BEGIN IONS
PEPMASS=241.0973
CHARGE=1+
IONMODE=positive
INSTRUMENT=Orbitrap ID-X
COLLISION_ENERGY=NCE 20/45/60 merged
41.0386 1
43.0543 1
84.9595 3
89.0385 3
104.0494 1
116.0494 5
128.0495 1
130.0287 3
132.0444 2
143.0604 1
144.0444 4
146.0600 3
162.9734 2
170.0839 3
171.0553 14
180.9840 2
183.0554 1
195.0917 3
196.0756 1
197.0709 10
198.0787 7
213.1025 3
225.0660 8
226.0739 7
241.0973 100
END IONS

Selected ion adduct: [M+H]+. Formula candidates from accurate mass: C14H12N2O2 (+0.6 ppm), C7H12N8S (-2.2 ppm), C6H16N4O4S (+3.3 ppm); 9 CHNOPSFCl formulas within 5 ppm. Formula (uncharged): C14H12N2O2. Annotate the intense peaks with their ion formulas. 226.0739 C13H10N2O2+, 225.0660 C13H9N2O2+, 198.0787 C12H10N2O+, 197.0709 C12H9N2O+, 171.0553 C10H7N2O+. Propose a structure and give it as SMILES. CC(C)c1nc2c([nH]1)C(=O)C(=O)c1ccccc1-2.
